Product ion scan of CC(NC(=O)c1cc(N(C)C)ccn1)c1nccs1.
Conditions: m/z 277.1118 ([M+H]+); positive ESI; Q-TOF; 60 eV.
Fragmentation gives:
+++ above 30% of base peak: 79.0417; 106.0531; 112.0218; 121.0764
++ 5-30%: 81.0573; 92.0498; 93.0578; 94.0653; 95.0608; 105.0451
